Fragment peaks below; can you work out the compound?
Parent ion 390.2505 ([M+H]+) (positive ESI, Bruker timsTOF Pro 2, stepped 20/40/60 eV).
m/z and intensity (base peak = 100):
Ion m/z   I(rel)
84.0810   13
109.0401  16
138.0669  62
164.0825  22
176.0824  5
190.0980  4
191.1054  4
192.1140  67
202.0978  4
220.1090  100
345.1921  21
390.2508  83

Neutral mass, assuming [M+H]+: 390.2505 - 1.0073 = 389.2432 Da.
10 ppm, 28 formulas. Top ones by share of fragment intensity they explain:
C20H31N5O3 +1.4 ppm, 100%
C18H30F3N5O +7.7 ppm, 96%
C16H35N7S2 +9.5 ppm, 95%
C17H33ClFN7 -9.7 ppm, 93%
C20H31N5O3 is favoured by the fragmentation data (+1.4 ppm; RDBE 8).
Fragment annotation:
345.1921 C18H25N4O3+, loss of dimethylamine or ethylamine (C2H7N)
220.1090 C11H14N3O2+, loss of C9H18N2O
192.1140 C10H14N3O+, loss of C10H18N2O2
190.0980 C10H12N3O+, loss of C10H20N2O2
176.0824 C9H10N3O+, loss of C11H22N2O2
164.0825 C8H10N3O+, loss of C12H22N2O2
138.0669 C6H8N3O+, loss of C14H24N2O2
109.0401 C5H5N2O+, loss of C15H27N3O2
84.0810 C5H10N+, loss of C15H22N4O3; tetrahydropyridinium (piperidine type)
Substructure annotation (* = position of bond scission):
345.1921 *C(=O)CC1CCCCN1C(=O)C1CCN(c2nccc(OC)n2)CC1
220.1090 *C(=O)C1CCN(c2nccc(OC)n2)CC1
192.1140 *C1CCN(c2nccc(OC)n2)CC1
190.0980 *C1CCN(c2nccc(OC)n2)CC1
Assigned: N-ethyl-2-{1-[1-(4-methoxypyrimidin-2-yl)piperidine-4-carbonyl]piperidin-2-yl}acetamide / C20H31N5O3 / N(CC)C(=O)CC1CCCCN1C(=O)C1CCN(c2nccc(OC)n2)CC1
